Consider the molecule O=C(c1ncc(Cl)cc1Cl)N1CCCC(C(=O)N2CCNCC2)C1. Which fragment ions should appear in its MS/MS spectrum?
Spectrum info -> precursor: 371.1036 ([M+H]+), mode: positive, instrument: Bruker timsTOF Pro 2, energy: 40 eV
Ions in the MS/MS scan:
peak_mz,Abund,ion
173.951,100,C6H2Cl2NO+
145.956,44,C5H2Cl2N+
87.093,15,C4H11N2+
249.043,6,C12H10ClN2O2+
285.020,4,C12H11Cl2N2O2+
163.967,3,
